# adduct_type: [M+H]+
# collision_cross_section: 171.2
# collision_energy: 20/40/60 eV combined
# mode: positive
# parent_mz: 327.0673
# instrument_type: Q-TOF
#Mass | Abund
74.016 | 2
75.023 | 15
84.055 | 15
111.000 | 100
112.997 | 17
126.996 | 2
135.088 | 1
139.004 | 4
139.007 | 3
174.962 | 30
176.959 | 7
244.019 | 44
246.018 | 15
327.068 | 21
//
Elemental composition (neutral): C13H15ClN4O2S
What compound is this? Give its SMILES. C1(c2nncn2C)CCCN1S(=O)(=O)c1ccc(Cl)cc1
